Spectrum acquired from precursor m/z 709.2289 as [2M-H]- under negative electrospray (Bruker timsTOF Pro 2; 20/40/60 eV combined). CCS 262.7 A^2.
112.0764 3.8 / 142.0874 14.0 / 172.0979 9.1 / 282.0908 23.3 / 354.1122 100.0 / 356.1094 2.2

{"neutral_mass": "355.1187", "formula": "C17H22ClNO5", "fragments": "354.1122 C17H21ClNO5-, 282.0908 C14H17ClNO3-, 172.0979 C8H14NO3-, 142.0874 C7H12NO2-, 112.0764 C6H10NO-", "smiles": "O=C(O)CCN(C(=O)COCc1ccccc1Cl)C1CCOCC1"}
